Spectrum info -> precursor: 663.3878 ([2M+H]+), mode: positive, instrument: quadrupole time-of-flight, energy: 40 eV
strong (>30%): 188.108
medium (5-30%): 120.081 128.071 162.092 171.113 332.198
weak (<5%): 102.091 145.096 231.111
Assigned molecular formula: C18H25N3O3. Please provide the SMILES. CC(NC(=O)N1CCOCC1C)c1ccc(NC(=O)C2CC2)cc1. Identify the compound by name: N-[1-(4-cyclopropaneamidophenyl)ethyl]-3-methylmorpholine-4-carboxamide.
